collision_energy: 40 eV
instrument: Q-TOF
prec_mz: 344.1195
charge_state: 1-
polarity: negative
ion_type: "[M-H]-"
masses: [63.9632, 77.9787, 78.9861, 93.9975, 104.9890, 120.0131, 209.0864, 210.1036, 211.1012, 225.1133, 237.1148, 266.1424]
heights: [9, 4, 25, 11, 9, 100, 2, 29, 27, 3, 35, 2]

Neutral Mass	345.1259
Precursor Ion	C16H18N5O2S-
Fragments	237.1148 C14H13N4-, 211.1012 C9H15N4S-, 210.1036 C13H12N3-, 120.0131 C3H6NO2S-, 93.9975 CH4NO2S-, 78.9861 CH3O2S-, 77.9787 CH2O2S-, 63.9632 O2S-
Formula	C16H19N5O2S
Rdbe	10
Groups	sulfonamide, pyridine, pyrimidine
Smiles	CS(=O)(=O)NC1CN(c2nc(-c3cccnc3)nc3c2CCC3)C1
